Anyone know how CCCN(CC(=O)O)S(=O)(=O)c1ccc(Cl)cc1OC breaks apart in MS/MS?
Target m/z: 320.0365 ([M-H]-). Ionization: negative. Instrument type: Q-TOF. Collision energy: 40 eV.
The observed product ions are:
141.011 999 C7H6ClO-
204.974 966 C7H6ClO3S-
111.001 590 C6H4Cl-
262.030 357 C10H13ClNO3S-
126.995 326 C6H4ClO-
230.005 169 C9H9ClNO2S-
174.961 131
190.958 103 C6H4ClO3S-
194.028 95 C9H8NO2S-
141.984 68
200.967 66
64.971 41 HO2S-
